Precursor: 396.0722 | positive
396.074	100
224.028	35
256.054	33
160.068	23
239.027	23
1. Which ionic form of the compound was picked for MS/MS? [M+H]+
2. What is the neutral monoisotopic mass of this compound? 395.0648
3. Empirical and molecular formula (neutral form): C18H13ClF3N3O2
4. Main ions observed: 256.054 C12H12ClFNO2+; 239.027 C12H9ClFO2+; 224.028 C11H8ClFNO+
5. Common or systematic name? Bay 41-4109 racemate
6. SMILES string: COC(=O)C1=C(C)NC(c2ncc(F)cc2F)=NC1c1ccc(F)cc1Cl
7. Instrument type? Orbitrap ID-X
8. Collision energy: NCE 20
